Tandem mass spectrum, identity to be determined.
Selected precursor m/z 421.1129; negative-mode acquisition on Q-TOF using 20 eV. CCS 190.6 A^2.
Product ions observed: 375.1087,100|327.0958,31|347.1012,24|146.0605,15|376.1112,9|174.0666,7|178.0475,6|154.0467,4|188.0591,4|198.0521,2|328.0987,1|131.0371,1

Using [M+HCOO]-, the arithmetic 421.1129 - 44.9982 gives 376.1147 Da for M.
formula_candidates=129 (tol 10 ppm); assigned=C18H15F3N4O2; error=0.0 ppm; rdbe=12
Here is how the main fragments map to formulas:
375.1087 C18H14F3N4O2-, loss of formic acid from the adduct (CH2O2)
174.0666 C9H8N3O-, loss of C10H8F3NO3
154.0467 C8H6F2N-, loss of C11H10FN3O4
Substructures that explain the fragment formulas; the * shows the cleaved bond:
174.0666 *c1cn(-c2cccc(OC)c2)nn1
The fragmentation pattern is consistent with COc1cccc(-n2cc(C(=O)NCC(F)(F)c3cccc(F)c3)nn2)c1, formula C18H15F3N4O2.
